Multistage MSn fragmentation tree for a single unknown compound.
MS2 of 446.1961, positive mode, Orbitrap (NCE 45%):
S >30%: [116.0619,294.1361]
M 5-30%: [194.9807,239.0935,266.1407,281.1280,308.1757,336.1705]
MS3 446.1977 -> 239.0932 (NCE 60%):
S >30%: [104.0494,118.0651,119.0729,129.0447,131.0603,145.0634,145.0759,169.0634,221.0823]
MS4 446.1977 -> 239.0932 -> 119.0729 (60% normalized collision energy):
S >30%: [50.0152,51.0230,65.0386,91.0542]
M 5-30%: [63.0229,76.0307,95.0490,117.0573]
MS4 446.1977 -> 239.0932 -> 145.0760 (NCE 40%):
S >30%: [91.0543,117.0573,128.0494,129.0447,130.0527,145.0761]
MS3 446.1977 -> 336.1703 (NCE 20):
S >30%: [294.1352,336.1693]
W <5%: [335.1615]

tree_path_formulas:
C20H28N7O3S+ -(C7H17N3O2S)-> C13H11N4O+ -(C5H2N3O)-> C8H9N+
C20H28N7O3S+ -(C7H17N3O2S)-> C13H11N4O+ -(C4H2N2O)-> C9H9N2+
ADDUCT: [M+H]+
FORMULA: C20H27N7O3S
CLASS: Organoheterocyclic compounds > Diazinanes > Piperazines
SMILES: CCS(=O)(=O)N1CCN(c2ccc(Nc3ncc(C(N)=O)c(NC4CC4)n3)cc2)CC1
NAME: Cerdulatinib
